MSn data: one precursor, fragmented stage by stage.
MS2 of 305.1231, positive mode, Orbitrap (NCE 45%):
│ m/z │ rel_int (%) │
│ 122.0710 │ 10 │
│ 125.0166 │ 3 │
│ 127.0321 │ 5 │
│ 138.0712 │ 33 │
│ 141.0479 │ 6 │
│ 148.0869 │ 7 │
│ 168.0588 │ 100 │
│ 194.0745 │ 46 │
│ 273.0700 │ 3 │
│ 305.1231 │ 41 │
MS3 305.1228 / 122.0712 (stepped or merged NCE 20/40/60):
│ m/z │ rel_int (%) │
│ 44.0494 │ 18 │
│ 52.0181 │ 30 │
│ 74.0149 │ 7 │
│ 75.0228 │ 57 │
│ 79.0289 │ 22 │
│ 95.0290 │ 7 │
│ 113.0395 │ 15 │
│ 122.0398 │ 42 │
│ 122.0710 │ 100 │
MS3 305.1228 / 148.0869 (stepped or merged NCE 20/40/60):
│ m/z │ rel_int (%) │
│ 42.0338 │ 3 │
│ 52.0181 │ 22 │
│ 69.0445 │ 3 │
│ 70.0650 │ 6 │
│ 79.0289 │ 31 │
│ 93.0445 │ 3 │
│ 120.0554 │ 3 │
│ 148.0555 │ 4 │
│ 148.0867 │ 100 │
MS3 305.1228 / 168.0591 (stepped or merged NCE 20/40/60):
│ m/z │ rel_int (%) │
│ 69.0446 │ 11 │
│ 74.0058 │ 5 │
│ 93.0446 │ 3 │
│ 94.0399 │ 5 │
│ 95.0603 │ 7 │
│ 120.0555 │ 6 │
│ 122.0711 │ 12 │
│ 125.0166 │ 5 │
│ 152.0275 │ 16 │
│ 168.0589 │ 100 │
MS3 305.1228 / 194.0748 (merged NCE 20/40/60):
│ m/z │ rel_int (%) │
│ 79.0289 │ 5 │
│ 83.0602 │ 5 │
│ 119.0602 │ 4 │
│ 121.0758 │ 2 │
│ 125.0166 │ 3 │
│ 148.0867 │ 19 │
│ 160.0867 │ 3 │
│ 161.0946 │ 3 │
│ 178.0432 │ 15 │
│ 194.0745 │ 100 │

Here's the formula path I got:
C15H18FN4S+, minus C9H10FNS gives C6H8N3+
C15H18FN4S+, minus C7H8FNS gives C8H10N3+
C15H18FN4S+, minus C8H8FN gives C7H10N3S+
C15H18FN4S+, minus C6H6FN gives C9H12N3S+
Question: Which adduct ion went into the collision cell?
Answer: [M+H]+
Question: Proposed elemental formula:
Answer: C15H17FN4S
Question: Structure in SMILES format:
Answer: CSc1nccc(N2CCN(c3ccccc3F)CC2)n1
Question: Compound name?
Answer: 4-[4-(2-fluorophenyl)piperazin-1-yl]-2-(methylsulfanyl)pyrimidine
